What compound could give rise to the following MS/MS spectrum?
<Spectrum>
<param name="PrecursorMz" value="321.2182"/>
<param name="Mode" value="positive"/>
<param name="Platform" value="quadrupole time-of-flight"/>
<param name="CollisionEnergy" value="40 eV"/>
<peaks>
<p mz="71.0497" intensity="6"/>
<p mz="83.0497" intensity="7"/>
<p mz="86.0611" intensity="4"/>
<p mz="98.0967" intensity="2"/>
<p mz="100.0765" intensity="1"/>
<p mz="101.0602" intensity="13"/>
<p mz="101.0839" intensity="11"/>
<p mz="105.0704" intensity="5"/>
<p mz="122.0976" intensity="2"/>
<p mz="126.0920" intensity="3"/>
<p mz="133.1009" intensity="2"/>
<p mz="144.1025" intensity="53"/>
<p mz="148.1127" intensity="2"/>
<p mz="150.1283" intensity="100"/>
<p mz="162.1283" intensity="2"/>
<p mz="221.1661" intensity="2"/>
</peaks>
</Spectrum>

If [M+H]+ is correct, the neutral compound is 321.2182 - 1.0073 = 320.2109 Da.
Got 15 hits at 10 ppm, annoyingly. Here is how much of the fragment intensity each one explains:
C18H28N2O3 +2.9 ppm, 96%
C12H29N6O2P +6.1 ppm, 93%
C11H25FN8O2 +7.7 ppm, 92%
The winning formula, C18H28N2O3, shows a +2.9 ppm deviation and RDBE 6.
Working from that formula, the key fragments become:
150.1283 C10H16N+, loss of C8H13NO3
144.1025 C7H14NO2+, loss of C11H15NO
105.0704 C8H9+, loss of C10H20N2O3
101.0839 C5H11NO+, loss of C13H18NO2
101.0602 C5H9O2+, loss of C13H20N2O
83.0497 C5H7O+, loss of C13H22N2O2
71.0497 C4H7O+, loss of C14H22N2O2
Substructure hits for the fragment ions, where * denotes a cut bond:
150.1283 *Nc1c(CC)cccc1CC
144.1025 *CN(C)C1(CO)CCOC1
101.0839 *N(C)C1(*)CCOC1
101.0602 *C1(CO)CCOC1
Structure: CCc1cccc(CC)c1NC(=O)CN(C)C1(CO)CCOC1 (C18H28N2O3).
